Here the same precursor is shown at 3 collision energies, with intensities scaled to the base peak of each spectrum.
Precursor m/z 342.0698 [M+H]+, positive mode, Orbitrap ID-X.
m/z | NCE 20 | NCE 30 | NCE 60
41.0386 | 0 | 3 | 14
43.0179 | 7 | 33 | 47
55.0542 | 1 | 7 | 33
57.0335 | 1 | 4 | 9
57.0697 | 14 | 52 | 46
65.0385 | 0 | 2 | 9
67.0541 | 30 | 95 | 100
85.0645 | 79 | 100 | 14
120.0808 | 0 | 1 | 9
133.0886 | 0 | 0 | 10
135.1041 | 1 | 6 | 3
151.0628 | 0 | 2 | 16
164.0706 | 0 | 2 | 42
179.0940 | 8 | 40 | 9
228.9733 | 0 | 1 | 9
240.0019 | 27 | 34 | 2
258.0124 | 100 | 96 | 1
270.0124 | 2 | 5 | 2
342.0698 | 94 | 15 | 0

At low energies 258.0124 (C10H13BrNO2+) dominates the spectrum; 67.0541 (C5H7+) does so at high energies.
Candidate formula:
C15H20BrNO3
Best-matching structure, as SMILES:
CCN(c1cc(Br)cc(C(=O)O)c1C)C1CCOCC1
